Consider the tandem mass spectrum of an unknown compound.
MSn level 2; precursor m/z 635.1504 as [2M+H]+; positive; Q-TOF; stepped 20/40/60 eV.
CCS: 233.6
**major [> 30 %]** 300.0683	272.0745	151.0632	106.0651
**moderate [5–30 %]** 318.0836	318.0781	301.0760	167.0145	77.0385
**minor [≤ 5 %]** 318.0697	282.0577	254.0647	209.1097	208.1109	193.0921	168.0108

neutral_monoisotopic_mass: 317.0722. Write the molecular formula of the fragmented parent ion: C32H31N2O8S2+. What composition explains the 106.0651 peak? C7H8N+. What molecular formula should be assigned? C16H15NO4S. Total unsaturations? 10. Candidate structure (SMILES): C=Cc1ccc(S(=O)(=O)Nc2cccc(CC(=O)O)c2)cc1.
